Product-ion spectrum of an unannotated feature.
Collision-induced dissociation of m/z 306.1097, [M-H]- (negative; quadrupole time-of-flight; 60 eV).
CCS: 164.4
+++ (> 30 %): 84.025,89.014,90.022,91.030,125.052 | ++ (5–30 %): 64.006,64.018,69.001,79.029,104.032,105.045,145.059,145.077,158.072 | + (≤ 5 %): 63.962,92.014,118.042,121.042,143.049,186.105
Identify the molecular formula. C12H19F2N3O2S. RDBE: 4. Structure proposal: CCC1(CNS(=O)(=O)c2c(C(F)F)c(C)nn2C)CC1. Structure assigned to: 4-(difluoromethyl)-N-[(1-ethylcyclopropyl)methyl]-1,3-dimethyl-1H-pyrazole-5-sulfonamide.
